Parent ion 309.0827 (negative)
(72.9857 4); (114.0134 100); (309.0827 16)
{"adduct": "[M-H]-", "candidate_formulas": "C13H15FN4O2S (0.0 ppm), C8H18F4N4S2 (-3.0 ppm), C11H20FN2O3PS (-5.3 ppm); 60 CHNOPSFCl formulas within 10 ppm", "formula": "C13H15FN4O2S", "rdbe": "8", "smiles": "COc1ccc(C(C)NC(=O)Nc2nnc(C)s2)cc1F", "instrument": "Bruker timsTOF Pro 2", "collision_energy": "20/40/60 eV combined", "ccs": "187.0"}
